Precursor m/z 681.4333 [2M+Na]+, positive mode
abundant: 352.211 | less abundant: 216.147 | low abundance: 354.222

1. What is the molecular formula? C18H27N5O
2. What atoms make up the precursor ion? C36H54N10NaO2+
3. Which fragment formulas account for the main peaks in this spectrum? 352.211 C18H27N5NaO+, 216.147 C11H19N3Na+
4. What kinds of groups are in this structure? amide, piperidine, pyrazole
5. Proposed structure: CCCc1cc(C(=O)N2CCCCC2Cn2nc(C)cc2C)[nH]n1
6. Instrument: Bruker timsTOF Pro 2
7. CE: 20/40/60 eV combined
8. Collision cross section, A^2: 266.5
